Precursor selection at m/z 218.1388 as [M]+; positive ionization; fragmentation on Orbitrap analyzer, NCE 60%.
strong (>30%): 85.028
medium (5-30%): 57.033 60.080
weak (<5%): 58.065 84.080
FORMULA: C10H20NO4+
FRAGMENTS: 85.028 C4H5O2+; 84.080 C5H10N+; 60.080 C3H10N+; 57.033 C3H5O+
DIAGNOSTIC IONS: 85.028 = acylcarnitine marker, 60.080 = protonated trimethylamine, 58.065 = dimethyliminium
CLASS: Fatty acid esters
NP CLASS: Fatty acids / Fatty esters
SMILES: CCC(=O)OC(CC(=O)O)C[N+](C)(C)C
NAME: Propionyl-L-Carnitine
MAIN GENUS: Homo
